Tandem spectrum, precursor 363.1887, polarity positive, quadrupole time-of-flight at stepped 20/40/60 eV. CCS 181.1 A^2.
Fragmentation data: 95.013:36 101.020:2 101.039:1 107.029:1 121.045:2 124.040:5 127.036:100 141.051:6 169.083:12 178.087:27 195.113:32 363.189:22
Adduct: [M+H]+
Exact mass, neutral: 362.1806
Precursor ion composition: C20H25F2N2O2+
Assign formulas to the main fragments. 195.113 C10H15N2O2+, 178.087 C10H12NO2+, 169.083 C10H11F2+, 127.036 C7H5F2+, 95.013 C5H3O2+
Assign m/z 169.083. C10H11F2+
To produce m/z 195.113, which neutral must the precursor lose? C10H10F2
Molecular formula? C20H24F2N2O2
Unsaturation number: 9
Predicted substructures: amide, secondary amine, benzene ring, piperidine, furan, aryl fluoride
Translate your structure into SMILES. O=C(c1ccco1)N1CCC(NC(c2cc(F)ccc2F)C(C)C)CC1
